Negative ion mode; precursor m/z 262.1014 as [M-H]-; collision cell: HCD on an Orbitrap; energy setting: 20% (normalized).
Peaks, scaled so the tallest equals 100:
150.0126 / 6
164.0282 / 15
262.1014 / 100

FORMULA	C13H17N3OS
RDBE	7
GROUPS	alcohol; thiophene; pyrimidine
SMILES	OC1(CNc2ncnc3sccc23)CCCCC1
